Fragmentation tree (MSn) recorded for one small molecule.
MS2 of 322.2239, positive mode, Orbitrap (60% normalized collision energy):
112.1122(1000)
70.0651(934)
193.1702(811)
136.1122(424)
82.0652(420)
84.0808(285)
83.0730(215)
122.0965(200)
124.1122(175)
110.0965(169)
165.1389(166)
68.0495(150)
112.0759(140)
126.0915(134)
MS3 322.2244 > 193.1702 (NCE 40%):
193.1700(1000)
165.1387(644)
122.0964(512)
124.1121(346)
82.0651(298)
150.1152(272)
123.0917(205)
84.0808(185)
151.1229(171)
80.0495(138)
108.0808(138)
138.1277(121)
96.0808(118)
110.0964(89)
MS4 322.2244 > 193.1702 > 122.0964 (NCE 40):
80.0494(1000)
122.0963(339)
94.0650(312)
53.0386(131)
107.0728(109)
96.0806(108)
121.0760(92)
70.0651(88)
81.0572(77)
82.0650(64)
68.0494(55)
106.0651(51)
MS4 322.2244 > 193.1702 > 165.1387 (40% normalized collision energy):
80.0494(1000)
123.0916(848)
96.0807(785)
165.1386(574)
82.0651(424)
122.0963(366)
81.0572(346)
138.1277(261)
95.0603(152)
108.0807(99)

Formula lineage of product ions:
C16H28N5O2+ -(C4H7N3O2)-> C12H21N2+ -(C4H9N)-> C8H12N+
C16H28N5O2+ -(C4H7N3O2)-> C12H21N2+ -(C2H4)-> C10H17N2+
Precursor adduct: [M+H]+
Identify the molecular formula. C16H27N5O2
In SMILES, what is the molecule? CC(C)N1CCCC(N2CCCC(n3cc(CO)nn3)C2)C1=O
